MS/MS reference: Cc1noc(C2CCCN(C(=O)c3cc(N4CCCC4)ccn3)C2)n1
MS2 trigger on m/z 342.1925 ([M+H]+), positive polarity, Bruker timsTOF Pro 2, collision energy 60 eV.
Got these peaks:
moderate (5-30%): [105.0458 [C6H5N2+]; 119.0624 [C7H7N2+]; 120.0817; 121.0785 [C7H9N2+]; 130.0660 [C9H8N+]; 132.0694 [C8H8N2+]; 165.1035]
major (above 30% of base peak): [147.0927 [C9H11N2+]]
CCS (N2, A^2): 182.7
